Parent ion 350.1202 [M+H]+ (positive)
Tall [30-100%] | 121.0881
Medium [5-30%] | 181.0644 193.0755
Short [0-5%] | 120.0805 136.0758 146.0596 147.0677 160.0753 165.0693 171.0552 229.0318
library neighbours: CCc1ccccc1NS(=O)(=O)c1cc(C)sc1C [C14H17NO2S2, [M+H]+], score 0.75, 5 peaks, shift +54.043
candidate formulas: C11H25FNO6PS (+1.4 ppm), C12H23Cl2F2N3O2 (-1.8 ppm), C21H19NO2S (-2.1 ppm), C12H21FN5O2PS (-2.4 ppm), C13H26ClF2NOS2 (+4.8 ppm); 43 CHNOPSFCl formulas within 5 ppm
formula: C21H19NO2S
fragments: 229.0318 C13H9O2S+; 121.0881 C8H11N+; 120.0805 C8H10N+
smiles: Cc1cc(C)cc(NS(=O)(=O)c2ccc3c(c2)Cc2ccccc2-3)c1
name: N-(3,5-dimethylphenyl)-9H-fluorene-2-sulfonamide
instrument: Orbitrap ID-X
collision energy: NCE 30%
